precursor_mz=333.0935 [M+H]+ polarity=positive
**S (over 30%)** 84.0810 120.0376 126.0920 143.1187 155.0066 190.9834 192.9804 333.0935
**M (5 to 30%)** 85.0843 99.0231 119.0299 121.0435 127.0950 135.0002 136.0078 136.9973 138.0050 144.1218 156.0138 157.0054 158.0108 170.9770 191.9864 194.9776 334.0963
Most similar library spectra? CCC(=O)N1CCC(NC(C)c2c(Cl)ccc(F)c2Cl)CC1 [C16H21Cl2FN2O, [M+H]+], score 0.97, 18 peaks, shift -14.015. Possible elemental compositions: C15H19Cl2FN2O (+1.1 ppm), C21H16O2S (-2.6 ppm), C19H10F2N4 (-3.4 ppm), C11H25O5PS2 (-5.7 ppm), C9H19F2N4O3PS (-6.4 ppm); 85 CHNOPSFCl formulas within 10 ppm. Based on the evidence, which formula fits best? C15H19Cl2FN2O. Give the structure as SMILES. CC(=O)N1CCC(NC(C)c2c(Cl)ccc(F)c2Cl)CC1. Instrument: Bruker timsTOF Pro 2. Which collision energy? 20/40/60 eV combined. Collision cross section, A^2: 167.1.
